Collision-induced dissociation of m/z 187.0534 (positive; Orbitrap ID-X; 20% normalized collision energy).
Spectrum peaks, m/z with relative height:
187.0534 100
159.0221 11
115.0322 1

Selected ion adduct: [M+H]+. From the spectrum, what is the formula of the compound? C7H10N2O2S. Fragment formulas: 159.0221 C5H7N2O2S+. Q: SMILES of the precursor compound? CCNc1nc(C)c(C(=O)O)s1.
